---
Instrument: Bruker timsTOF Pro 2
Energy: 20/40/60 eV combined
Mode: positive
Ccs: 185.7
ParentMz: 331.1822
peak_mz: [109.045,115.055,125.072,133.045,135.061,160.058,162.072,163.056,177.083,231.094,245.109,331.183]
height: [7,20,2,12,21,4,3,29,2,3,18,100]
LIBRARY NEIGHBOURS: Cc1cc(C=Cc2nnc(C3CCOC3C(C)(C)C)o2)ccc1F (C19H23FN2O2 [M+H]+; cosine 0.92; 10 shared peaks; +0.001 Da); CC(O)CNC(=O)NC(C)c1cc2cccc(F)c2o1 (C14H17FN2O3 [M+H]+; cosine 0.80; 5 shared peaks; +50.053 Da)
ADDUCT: [M+H]+
NEUTRAL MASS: 330.1744
FORMULA: C19H23FN2O2
DIAGNOSTIC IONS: 109.045 = fluorobenzyl
GROUPS: benzene ring; aryl fluoride
SMILES: CC(=Cc1nnc(C2CCOC2C(C)(C)C)o1)c1ccccc1F
